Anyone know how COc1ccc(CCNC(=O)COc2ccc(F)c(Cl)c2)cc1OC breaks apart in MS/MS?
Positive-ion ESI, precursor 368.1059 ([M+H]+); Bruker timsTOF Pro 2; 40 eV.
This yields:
165.0917 (100), 150.0681 (62), 105.0700 (19, C8H9+), 134.0730 (15), 133.0652 (13, C9H9O+), 135.0446 (10, C8H7O2+), 135.0805 (9, C9H11O+), 121.0651 (7, C8H9O+), 79.0543 (6, C6H7+), 103.0546 (6, C8H7+), 118.0414 (4), 120.0570 (4), 107.0493 (4, C7H7O+), 119.0492 (4, C8H7O+), 122.0718 (3), 149.0606 (3), 164.0831 (3), 91.0542 (3, C7H7+), 77.0388 (3, C6H5+)
CCS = 187.3
